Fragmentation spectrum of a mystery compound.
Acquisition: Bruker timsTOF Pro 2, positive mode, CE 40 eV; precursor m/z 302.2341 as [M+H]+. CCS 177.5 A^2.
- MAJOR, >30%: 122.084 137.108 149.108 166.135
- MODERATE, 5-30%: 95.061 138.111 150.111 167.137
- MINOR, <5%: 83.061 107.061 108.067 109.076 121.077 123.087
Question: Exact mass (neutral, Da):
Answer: 301.2266
Question: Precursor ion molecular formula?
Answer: C17H28N5+
Question: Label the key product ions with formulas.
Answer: 166.135 C9H16N3+; 149.108 C9H13N2+; 137.108 C8H13N2+; 122.084 C7H10N2+; 95.061 C5H7N2+
Question: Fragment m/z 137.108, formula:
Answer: C8H13N2+
Question: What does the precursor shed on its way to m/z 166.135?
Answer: C8H12N2
Question: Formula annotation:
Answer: C17H27N5
Question: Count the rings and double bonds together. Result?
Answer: 7
Question: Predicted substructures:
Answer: secondary amine, imidazole, pyrazole
Question: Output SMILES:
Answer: CC(C)(C)c1n[nH]cc1CNCCc1cn2c(n1)CCCC2
